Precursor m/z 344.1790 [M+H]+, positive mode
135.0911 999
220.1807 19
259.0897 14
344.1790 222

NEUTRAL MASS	343.1718
FORMULA	C19H25N3OS
FRAGMENTS	135.0911 C8H11N2+
SMILES	Cn1nc(CN(C(=O)Cc2cccs2)C2CCCC2)c2c1CCC2
INSTRUMENT	Orbitrap ID-X
COLLISION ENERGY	NCE 20%
